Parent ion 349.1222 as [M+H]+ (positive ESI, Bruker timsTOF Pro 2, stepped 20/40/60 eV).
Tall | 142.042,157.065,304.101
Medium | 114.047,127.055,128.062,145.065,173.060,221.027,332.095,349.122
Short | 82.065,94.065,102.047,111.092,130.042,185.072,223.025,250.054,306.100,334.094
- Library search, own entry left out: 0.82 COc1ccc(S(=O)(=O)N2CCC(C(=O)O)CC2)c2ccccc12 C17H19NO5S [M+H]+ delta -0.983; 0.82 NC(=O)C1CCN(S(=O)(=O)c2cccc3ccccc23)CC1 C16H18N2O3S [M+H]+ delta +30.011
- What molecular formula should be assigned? C17H20N2O4S
- Loss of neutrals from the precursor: H3N (ammonia) to 332.095; CH3NO (formamide (or NH3 + CO)) to 304.101
- Number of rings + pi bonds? 9
- What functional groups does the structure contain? amide; methoxy; sulfonamide; benzene ring; piperidine
- SMILES: COc1ccc2cc(S(=O)(=O)N3CCC(C(N)=O)CC3)ccc2c1
